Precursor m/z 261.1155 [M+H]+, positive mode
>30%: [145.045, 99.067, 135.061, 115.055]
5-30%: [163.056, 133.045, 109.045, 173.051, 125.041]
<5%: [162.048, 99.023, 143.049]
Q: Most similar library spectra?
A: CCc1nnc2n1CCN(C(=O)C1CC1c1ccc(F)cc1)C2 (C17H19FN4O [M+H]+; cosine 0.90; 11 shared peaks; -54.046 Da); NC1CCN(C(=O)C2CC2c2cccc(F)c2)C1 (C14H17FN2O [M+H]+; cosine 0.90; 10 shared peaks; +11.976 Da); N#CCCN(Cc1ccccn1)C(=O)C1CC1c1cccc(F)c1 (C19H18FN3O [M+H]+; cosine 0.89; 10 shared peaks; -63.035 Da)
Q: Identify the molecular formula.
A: C13H13FN4O
Q: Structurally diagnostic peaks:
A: 109.045 = fluorobenzyl
Q: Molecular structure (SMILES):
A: Cn1cnnc1NC(=O)C1CC1c1ccc(F)cc1
Q: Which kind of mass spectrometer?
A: Bruker timsTOF Pro 2
Q: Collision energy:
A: 40 eV
Q: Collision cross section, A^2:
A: 166.2
